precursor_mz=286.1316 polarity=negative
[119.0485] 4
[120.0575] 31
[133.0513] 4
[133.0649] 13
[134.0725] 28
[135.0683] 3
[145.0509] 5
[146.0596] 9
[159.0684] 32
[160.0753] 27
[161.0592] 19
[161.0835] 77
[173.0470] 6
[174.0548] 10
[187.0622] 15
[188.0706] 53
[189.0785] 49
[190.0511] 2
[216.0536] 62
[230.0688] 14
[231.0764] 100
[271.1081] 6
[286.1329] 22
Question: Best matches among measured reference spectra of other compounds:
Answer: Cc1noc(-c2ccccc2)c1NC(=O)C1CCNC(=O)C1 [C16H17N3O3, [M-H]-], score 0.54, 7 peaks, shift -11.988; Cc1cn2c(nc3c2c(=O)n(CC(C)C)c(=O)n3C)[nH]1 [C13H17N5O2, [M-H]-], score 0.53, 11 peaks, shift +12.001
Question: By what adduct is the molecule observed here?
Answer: [M-H]-
Question: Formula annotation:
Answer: C14H17N5O2
Question: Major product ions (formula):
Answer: 231.0764 C10H9N5O2-, 230.0688 C10H8N5O2-, 216.0536 C9H6N5O2-
Question: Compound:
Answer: 3-(but-2-en-1-yl)-1,6,7-trimethyl-1H,2H,3H,4H,8H-imidazo[1,2-g]purine-2,4-dione
Question: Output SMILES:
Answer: CC=CCn1c(=O)c2c(nc3[nH]c(C)c(C)n32)n(C)c1=O
Question: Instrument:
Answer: Bruker timsTOF Pro 2
Question: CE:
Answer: 40 eV
Question: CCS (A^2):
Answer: 169.1
